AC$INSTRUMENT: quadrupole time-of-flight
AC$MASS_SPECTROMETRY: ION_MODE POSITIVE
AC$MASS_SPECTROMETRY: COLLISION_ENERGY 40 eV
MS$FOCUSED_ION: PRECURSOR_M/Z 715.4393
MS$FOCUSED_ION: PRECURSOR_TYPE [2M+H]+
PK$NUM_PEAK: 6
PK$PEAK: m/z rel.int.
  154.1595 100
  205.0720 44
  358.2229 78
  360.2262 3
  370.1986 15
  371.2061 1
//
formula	C19H27N5O2
precursor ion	C38H55N10O4+
fragments	358.2229 C19H28N5O2+; 205.0720 C9H9N4O2+; 154.1595 C10H20N+
smiles	Cn1ncc2c(=O)[nH]c(CCC(=O)N3CCC(C4CCCCC4)C3)nc21
